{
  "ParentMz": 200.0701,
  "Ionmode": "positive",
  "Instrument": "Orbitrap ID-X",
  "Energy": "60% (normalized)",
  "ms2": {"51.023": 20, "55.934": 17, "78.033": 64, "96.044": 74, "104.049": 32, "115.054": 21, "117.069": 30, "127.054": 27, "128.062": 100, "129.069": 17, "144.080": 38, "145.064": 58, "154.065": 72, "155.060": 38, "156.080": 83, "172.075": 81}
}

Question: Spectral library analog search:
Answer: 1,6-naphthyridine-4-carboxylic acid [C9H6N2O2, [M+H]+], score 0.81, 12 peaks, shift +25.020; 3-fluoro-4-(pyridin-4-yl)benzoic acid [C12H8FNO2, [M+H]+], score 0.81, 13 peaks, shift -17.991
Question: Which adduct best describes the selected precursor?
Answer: [M+H]+
Question: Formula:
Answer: C12H9NO2
Question: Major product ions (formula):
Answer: 172.075 C11H10NO+; 156.080 C11H10N+; 154.065 C11H8N+; 96.044 C5H6NO+; 78.033 C5H4N+
Question: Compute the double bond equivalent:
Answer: 9
Question: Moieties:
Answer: carboxylic acid; benzene ring; pyridine
Question: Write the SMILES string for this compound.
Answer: O=C(O)c1ccncc1-c1ccccc1
Question: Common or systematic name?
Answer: 3-Phenylisonicotinic acid
